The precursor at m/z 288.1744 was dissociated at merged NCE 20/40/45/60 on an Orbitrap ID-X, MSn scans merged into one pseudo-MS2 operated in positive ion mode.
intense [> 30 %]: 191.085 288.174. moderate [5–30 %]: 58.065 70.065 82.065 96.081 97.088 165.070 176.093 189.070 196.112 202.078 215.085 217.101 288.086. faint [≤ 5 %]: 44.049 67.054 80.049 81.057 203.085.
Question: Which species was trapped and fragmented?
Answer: [M+H]+
Question: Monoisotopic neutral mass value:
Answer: 287.1674
Question: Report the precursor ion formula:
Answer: C21H22N+
Question: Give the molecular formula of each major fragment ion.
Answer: 202.078 C16H10+, 191.085 C15H11+, 189.070 C15H9+, 165.070 C13H9+, 96.081 C6H10N+, 82.065 C5H8N+, 70.065 C4H8N+, 58.065 C3H8N+
Question: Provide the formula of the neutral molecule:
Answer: C21H21N
Question: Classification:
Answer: Dibenzocycloheptenes
Question: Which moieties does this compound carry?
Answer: tertiary amine; benzene ring
Question: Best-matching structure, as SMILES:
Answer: CN1CCC(=C2c3ccccc3C=Cc3ccccc32)CC1
Question: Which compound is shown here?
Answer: Cyproheptadine
